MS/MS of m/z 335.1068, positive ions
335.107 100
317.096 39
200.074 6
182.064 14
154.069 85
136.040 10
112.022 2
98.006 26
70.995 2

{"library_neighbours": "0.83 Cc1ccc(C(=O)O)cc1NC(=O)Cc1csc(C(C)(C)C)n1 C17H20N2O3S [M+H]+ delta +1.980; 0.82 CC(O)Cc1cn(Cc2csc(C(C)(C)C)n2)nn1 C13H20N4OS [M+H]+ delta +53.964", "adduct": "[M+H]+", "formula": "C16H18N2O4S", "fragments": "317.096 C16H17N2O3S+; 182.064 C9H12NOS+; 154.069 C8H12NS+; 136.040 C7H6NO2+; 98.006 C4H4NS+", "rdbe": "9", "smiles": "CC(C)(C)c1nc(CC(=O)Nc2ccc(O)c(C(=O)O)c2)cs1", "instrument": "Bruker timsTOF Pro 2", "collision_energy": "20/40/60 eV combined"}
